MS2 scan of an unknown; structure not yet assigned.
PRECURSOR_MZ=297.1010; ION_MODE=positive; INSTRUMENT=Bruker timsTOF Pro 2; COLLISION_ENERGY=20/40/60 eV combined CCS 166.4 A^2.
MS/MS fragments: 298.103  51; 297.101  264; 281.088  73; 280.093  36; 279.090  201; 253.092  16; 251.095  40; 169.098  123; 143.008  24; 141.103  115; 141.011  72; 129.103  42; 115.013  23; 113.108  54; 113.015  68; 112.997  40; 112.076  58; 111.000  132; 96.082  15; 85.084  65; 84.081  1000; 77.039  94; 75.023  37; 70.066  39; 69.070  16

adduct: [M+H]+
precursor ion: C14H18ClN2O3+
fragments: 279.090 C14H16ClN2O2+, 111.000 C6H4Cl+, 84.081 C5H10N+
neutral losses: H2O (water) to 279.090
formula: C14H17ClN2O3
rdbe: 7
smiles: O=C(COc1ccccc1Cl)NC1CCCCNC1=O
